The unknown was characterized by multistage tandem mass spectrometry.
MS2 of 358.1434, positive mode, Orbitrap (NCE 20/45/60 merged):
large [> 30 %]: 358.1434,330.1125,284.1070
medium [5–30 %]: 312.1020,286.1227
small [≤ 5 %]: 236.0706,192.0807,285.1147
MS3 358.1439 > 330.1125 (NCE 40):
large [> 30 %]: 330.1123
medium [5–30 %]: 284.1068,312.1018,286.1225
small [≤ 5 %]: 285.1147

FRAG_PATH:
C23H20NO3+ -(C2H4)-> C21H16NO3+
Adduct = [M+H]+
Formula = C23H19NO3
Smiles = CCOC(=O)Cc1cc(-c2ccccc2O)nc2ccc3ccccc3c12
